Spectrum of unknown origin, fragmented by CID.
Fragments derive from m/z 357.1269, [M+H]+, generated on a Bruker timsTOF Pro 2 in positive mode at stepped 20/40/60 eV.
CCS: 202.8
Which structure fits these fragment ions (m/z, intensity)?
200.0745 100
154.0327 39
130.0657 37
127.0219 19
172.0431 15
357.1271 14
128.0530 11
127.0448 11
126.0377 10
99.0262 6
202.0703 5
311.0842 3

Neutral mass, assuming [M+H]+: 357.1269 - 1.0073 = 356.1196 Da.
Of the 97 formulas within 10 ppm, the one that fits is C19H20N2O3S (+0.4 ppm, RDBE 11).
Key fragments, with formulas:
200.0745 C9H14NO2S+, loss of C10H7NO
172.0431 C7H10NO2S+, loss of C12H11NO
154.0327 C7H8NOS+, loss of C12H13NO2
130.0657 C9H8N+, loss of C10H13NO3S; indolylmethyl (quinolinium)
127.0219 C6H7OS+, loss of C13H14N2O2
Explained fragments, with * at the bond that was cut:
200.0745 *Nc1sc(C)c(C)c1C(=O)OCC
172.0431 *Nc1sc(C)c(C)c1C(=O)O*
130.0657 *Cc1c[nH]c2ccccc12
Answer: ethyl 2-[2-(1H-indol-3-yl)acetamido]-4,5-dimethylthiophene-3-carboxylate; C19H20N2O3S; CCOC(=O)c1c(NC(=O)Cc2c[nH]c3ccccc23)sc(C)c1C
